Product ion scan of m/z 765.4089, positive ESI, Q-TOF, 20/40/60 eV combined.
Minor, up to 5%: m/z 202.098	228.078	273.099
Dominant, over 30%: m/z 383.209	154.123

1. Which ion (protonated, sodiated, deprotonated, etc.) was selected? [2M+H]+
2. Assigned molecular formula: C21H26N4O3
3. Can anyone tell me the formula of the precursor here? C42H53N8O6+
4. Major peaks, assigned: 383.209 C21H27N4O3+, 202.098 C11H12N3O+, 154.123 C9H16NO+
5. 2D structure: Cc1cc(Oc2ncccn2)ccc1NC(=O)C(=O)N1CC(C)CCCC1C
